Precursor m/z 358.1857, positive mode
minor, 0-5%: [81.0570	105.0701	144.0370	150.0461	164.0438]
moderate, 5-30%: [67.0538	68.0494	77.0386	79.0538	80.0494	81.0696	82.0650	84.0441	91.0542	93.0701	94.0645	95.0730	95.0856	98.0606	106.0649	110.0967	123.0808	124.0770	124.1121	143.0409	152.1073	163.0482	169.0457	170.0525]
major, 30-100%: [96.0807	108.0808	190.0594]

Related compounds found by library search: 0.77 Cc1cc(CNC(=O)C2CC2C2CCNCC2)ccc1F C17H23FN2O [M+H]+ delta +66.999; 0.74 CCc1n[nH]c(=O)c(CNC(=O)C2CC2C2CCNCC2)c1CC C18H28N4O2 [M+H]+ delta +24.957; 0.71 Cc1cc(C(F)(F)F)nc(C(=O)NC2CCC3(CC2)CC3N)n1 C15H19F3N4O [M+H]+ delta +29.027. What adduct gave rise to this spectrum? [M+H]+. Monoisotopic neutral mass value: 357.1776. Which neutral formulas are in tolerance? C16H22F3N5O (+2.2 ppm), C15H33Cl2N3S (+3.4 ppm), C18H23N5O3 (-4.7 ppm); 45 CHNOPSFCl formulas within 10 ppm. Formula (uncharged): C16H22F3N5O. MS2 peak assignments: 190.0594 C7H7F3N3+; 152.1073 C9H14NO+; 108.0808 C7H10N+; 96.0807 C6H10N+; 84.0441 C4H6NO+. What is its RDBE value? 7. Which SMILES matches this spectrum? C1CNCCC1C1CC1C(=O)NCCNc1nccc(C(F)(F)F)n1. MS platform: Bruker timsTOF Pro 2. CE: 60 eV. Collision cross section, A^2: 176.6.
